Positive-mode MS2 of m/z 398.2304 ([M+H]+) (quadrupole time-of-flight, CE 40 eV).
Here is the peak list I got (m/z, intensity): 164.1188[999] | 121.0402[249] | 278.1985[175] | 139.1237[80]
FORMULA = C20H27N7O2
SMILES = Cc1cc(N2CCCC(N3CCN(C(=O)Nc4ccncc4)CC3)C2=O)n(C)n1
NAME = 4-[1-(1,3-dimethyl-1H-pyrazol-5-yl)-2-oxopiperidin-3-yl]-N-(pyridin-4-yl)piperazine-1-carboxamide
